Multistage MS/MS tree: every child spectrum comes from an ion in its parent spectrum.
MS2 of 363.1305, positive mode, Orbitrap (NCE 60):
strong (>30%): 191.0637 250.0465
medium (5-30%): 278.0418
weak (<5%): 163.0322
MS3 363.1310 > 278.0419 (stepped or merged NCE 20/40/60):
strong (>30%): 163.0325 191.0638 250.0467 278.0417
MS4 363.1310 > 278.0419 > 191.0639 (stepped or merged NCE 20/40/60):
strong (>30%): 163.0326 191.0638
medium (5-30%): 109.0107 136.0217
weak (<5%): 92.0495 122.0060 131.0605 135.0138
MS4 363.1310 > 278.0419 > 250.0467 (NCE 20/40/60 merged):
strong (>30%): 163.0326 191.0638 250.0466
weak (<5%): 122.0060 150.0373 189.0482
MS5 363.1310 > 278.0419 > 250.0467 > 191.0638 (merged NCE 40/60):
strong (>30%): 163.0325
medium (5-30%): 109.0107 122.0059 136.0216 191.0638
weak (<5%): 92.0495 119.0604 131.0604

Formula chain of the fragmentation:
C17H23N4OS2+ -(C5H11N)-> C12H12N3OS2+ -(C2HNOS)-> C10H11N2S+
C17H23N4OS2+ -(C5H11N)-> C12H12N3OS2+ -(CO)-> C11H12N3S2+ -(CHNS)-> C10H11N2S+
Adduct: [M+H]+
Formula: C17H22N4OS2
Name: 2-[(4-amino-5,6,7,8-tetrahydro-[1]benzothiolo[2,3-d]pyrimidin-2-yl)sulfanyl]-1-piperidin-1-ylethanone
Smiles: Nc1nc(SCC(=O)N2CCCCC2)nc2sc3c(c12)CCCC3
